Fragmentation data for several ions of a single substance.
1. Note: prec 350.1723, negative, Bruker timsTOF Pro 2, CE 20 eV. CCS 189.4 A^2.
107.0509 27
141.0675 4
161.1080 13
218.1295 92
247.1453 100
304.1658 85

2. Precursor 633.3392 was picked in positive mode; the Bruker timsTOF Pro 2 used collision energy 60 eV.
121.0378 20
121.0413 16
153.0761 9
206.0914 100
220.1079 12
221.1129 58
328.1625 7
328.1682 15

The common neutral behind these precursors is 305.1741 from 350.1723 as [M+HCOO]-, 305.1750 from 633.3392 as [2M+Na]+.
Assigned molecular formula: C16H23N3O3
Exercise: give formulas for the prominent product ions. from the [2M+Na]+ precursor, 328.1625 C16H23N3NaO3+, 121.0378 C4H6N2NaO+
Which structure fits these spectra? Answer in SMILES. CCC(Oc1ccccc1C)C(=O)N1CC(NC(=O)NC)C1
